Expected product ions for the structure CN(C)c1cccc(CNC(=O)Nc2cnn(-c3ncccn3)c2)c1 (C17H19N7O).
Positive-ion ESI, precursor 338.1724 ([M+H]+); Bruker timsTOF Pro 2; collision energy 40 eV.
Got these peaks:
77.0391:4%(C6H5+)  79.0295:3%(C4H3N2+)  91.0547:11%(C7H7+)  93.0703:8%(C7H9+)  94.0665:4%  105.0704:3%(C8H9+)  106.0403:3%  108.0561:9%  118.0656:4%(C8H8N+)  119.0732:8%(C8H9N+)  132.0559:4%  133.0517:5%  133.0889:3%(C9H11N+)  134.0966:100%(C9H12N+)  135.0671:7%  161.0463:6%  162.0781:18%(C7H8N5+)  177.1028:4%(C10H13N2O+)  188.0570:62%(C8H6N5O+)
CCS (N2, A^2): 178.6
